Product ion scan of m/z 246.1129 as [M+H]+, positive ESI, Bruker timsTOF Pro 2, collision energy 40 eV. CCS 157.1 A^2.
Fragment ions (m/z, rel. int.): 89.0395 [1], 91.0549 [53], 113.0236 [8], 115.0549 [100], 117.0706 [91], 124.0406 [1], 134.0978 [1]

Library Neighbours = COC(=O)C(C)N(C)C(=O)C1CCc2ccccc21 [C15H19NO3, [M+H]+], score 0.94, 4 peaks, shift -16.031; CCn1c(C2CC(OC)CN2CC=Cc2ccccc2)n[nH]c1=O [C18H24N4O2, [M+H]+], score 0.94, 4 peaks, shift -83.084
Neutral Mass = 245.1052
Formula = C14H15NO3
Fragments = 117.0706 C9H9+, 115.0549 C9H7+, 91.0549 C7H7+
Smiles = O=C(O)C1CC1C(=O)NCC1Cc2ccccc21
